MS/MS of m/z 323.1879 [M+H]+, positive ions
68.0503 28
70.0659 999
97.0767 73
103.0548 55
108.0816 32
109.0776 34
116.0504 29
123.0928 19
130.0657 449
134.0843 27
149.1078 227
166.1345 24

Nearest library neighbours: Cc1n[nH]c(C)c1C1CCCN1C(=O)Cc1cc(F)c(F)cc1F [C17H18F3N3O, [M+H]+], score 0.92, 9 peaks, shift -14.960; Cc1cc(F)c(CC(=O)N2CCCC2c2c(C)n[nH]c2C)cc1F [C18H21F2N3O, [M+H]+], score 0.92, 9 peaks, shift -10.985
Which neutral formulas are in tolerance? C15H30O5S (-2.4 ppm), C11H24ClFN8 (+3.0 ppm), C19H22N4O (+3.9 ppm), C18H26O5 (+8.1 ppm), C12H19FN10 (+8.7 ppm); 23 CHNOPSFCl formulas within 10 ppm
Which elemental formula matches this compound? C19H22N4O
Main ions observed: 149.1078 C9H13N2+; 130.0657 C9H8N+; 109.0776 C6H9N2+; 108.0816 C7H10N+; 103.0548 C8H7+; 97.0767 C5H9N2+; 70.0659 C4H8N+
Proposed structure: Cc1n[nH]c(C)c1C1CCCN1C(=O)CCc1ccc(C#N)cc1
Instrument: Bruker timsTOF Pro 2
Which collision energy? 40 eV
CCS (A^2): 169.4
